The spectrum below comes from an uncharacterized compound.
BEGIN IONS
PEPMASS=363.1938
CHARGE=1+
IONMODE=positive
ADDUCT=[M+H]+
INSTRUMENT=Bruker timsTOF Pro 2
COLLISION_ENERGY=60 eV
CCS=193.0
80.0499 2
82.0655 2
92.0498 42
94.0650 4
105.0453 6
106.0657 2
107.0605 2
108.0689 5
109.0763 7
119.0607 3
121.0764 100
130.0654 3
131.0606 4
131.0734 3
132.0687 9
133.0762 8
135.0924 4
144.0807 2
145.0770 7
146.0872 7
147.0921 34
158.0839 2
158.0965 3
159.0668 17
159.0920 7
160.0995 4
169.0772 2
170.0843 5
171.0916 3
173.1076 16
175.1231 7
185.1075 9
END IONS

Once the [M+H]+ adduct is accounted for, M = 363.1938 - 1.0073 = 362.1865 Da.
Mass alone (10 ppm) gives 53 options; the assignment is C20H22N6O, error +2.8 ppm, RDBE 13.
Product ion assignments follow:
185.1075 C12H13N2+, loss of C8H10N4O
173.1076 C11H13N2+, loss of C9H10N4O
159.0668 C8H7N4+, loss of C12H16N2O
147.0921 C9H11N2+, loss of C11H12N4O
132.0687 C8H8N2+, loss of C12H15N4O
121.0764 C7H9N2+, loss of C13H14N4O
92.0498 C6H6N+, loss of C14H17N5O
Each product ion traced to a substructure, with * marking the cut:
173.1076 *C1CCN(c2ccc(C)cn2)CC1
159.0668 *Nc1ccc(-n2nccn2)cc1
92.0498 *c1ccc(C)cn1
We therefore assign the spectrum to Cc1ccc(N2CCC(C(=O)Nc3ccc(-n4nccn4)cc3)CC2)nc1, a compound of formula C20H22N6O.
